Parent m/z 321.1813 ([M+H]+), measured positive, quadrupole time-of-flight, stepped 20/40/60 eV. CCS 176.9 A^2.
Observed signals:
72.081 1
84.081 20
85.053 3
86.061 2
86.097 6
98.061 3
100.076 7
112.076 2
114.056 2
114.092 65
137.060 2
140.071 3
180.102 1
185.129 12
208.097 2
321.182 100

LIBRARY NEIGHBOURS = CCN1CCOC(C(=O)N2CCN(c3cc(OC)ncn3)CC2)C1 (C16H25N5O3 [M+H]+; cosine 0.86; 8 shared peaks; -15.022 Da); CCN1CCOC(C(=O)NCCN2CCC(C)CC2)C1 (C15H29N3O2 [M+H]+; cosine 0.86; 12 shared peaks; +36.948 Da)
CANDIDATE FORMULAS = C17H24N2O4 (+1.3 ppm), C12H25ClN6O2 (+4.0 ppm), C10H21FN8O3 (+6.1 ppm); 26 CHNOPSFCl formulas within 10 ppm
FORMULA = C17H24N2O4
DIAGNOSTIC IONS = 100.076 = methylene-morpholinium
RDBE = 7
SMILES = CCN1CCOC(C(=O)N2CCOc3ccc(OC)cc3C2)C1
